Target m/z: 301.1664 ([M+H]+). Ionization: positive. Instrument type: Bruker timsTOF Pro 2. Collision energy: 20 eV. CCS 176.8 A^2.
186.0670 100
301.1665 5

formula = C16H20N4O2
precursor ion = C16H21N4O2+
name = 4-(5-methyl-4H-1,2,4-triazol-3-yl)-N-[(1s,3s)-3-ethoxycyclobutyl]benzamide
smiles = CCOC1CC(NC(=O)c2ccc(-c3nnc(C)[nH]3)cc2)C1
